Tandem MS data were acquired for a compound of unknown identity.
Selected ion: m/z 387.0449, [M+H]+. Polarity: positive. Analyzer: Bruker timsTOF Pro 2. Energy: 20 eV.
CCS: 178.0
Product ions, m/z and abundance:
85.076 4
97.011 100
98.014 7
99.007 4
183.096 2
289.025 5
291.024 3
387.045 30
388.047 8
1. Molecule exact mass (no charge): 386.0371
2. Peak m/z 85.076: C4H9N2+
3. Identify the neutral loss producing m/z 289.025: C5H6S
4. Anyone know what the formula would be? C15H16Cl2N4O2S
5. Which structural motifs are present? amide, tertiary amine, piperazine, thiophene, aryl chloride
6. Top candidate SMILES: O=C(Cn1ncc(Cl)c(Cl)c1=O)N1CCN(Cc2cccs2)CC1
